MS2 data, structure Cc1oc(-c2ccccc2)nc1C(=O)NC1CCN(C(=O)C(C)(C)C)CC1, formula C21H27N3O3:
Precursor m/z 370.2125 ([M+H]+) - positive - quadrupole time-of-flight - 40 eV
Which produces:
286.1552 15 C16H20N3O2+
269.1284 14 C16H17N2O2+
215.0819 7 C12H11N2O2+
203.0827 18 C11H11N2O2+
187.0854 2
186.0558 100 C11H8NO2+
168.1392 5 C10H18NO+
158.0609 3 C10H8NO+
116.0502 4 C8H6N+
114.0923 2 C6H12NO+
84.0812 78 C5H10N+
82.0656 10 C5H8N+
CCS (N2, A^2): 188.3
